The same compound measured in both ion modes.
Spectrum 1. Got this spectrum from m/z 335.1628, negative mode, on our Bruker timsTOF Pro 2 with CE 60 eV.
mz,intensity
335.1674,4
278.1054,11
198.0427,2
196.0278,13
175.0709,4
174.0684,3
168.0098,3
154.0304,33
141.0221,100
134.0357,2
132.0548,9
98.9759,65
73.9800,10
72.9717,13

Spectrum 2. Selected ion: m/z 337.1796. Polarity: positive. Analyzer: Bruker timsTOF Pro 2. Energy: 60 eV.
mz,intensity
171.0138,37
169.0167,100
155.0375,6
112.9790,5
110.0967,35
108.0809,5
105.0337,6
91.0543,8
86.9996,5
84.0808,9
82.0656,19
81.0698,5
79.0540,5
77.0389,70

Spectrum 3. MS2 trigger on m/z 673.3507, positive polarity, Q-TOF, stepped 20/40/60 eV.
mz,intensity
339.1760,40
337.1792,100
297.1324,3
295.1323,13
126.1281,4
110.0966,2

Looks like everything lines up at 336.1701 from 335.1628 as [M-H]-; 336.1723 from 337.1796 as [M+H]+; 336.1717 from 673.3507 as [2M+H]+ neutral.
formula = C17H25ClN4O
fragments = from the [2M+H]+ precursor, 337.1792 C17H26ClN4O+, 295.1323 C14H20ClN4O+, 126.1281 C8H16N+
smiles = CC(C)N1C2CCC1CN(C(=O)c1[nH]nc(C3CC3)c1Cl)CC2
